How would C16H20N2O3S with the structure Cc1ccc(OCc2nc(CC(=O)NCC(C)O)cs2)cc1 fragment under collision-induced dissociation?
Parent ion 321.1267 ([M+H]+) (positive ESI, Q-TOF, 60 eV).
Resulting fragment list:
-----
mz:67.0416, intensity:4, annotation:C4H5N+
mz:68.9797, intensity:8, annotation:C3HS+
mz:70.9953, intensity:18
mz:84.0032, intensity:9
mz:91.0550, intensity:21, annotation:C7H7+
mz:93.0704, intensity:5, annotation:C7H9+
mz:110.0067, intensity:80, annotation:C5H4NS+
mz:111.0144, intensity:100, annotation:C5H5NS+
mz:113.0098, intensity:5
mz:121.0655, intensity:6, annotation:C8H9O+
mz:138.0017, intensity:5, annotation:C6H4NOS+
mz:139.0094, intensity:19, annotation:C6H5NOS+
-----
Ion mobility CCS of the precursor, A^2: 182.2
